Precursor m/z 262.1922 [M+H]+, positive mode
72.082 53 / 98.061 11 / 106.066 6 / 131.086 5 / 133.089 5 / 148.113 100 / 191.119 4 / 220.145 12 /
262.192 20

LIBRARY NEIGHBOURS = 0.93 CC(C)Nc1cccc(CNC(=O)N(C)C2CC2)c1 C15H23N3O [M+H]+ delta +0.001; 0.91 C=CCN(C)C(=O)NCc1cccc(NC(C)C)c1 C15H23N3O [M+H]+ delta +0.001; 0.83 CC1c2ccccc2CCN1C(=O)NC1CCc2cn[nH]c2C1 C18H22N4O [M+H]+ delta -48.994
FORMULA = C15H23N3O
NEUTRAL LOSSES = C3H6 (propene) to 220.145, C4H9N (pyrrolidine) to 191.119
RDBE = 6
SMILES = CC(C)Nc1cccc(CNC(=O)N2CCCC2)c1
INSTRUMENT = Bruker timsTOF Pro 2
COLLISION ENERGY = 20 eV
CCS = 169.0
